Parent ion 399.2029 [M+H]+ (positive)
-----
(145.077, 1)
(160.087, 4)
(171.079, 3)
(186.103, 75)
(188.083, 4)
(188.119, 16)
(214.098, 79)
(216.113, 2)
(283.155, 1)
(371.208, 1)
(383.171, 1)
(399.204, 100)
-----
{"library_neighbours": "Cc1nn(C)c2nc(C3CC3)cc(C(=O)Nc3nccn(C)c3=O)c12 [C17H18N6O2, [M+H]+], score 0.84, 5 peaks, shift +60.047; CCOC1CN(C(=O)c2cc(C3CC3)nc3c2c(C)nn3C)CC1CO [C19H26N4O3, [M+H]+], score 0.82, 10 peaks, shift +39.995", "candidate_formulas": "C21H26N4O4 (+0.5 ppm), C21H26F4N2O (-6.3 ppm), C18H36ClFN2S2 (-9.1 ppm), C26H26N2O2 (-9.6 ppm); 87 CHNOPSFCl formulas within 10 ppm", "formula": "C21H26N4O4", "fragments": "214.098 C12H12N3O+, 188.119 C11H14N3+, 188.083 C10H10N3O+, 186.103 C11H12N3+, 160.087 C9H10N3+", "smiles": "Cc1nn(C)c2nc(C3CC3)cc(C(=O)N3CC(C(=O)O)C(C4CCOC4)C3)c12", "instrument": "Bruker timsTOF Pro 2", "collision_energy": "40 eV", "ccs": "199.3"}
